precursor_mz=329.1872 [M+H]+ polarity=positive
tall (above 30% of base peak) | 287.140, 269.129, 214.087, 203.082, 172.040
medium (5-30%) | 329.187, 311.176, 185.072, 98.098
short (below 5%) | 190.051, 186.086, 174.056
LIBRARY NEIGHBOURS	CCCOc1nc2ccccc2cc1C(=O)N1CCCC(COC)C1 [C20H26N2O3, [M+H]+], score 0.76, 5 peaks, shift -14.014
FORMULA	C19H24N2O3
PRECURSOR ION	C19H25N2O3+
FRAGMENTS	269.129 C16H17N2O2+; 214.087 C13H12NO2+; 172.040 C10H6NO2+
SMILES	CCCOc1nc2ccccc2cc1C(=O)N(C)CC1CC(O)C1
NAME	N-methyl-2-propoxy-N-{[(1s,3s)-3-hydroxycyclobutyl]methyl}quinoline-3-carboxamide
INSTRUMENT	Bruker timsTOF Pro 2
COLLISION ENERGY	20 eV
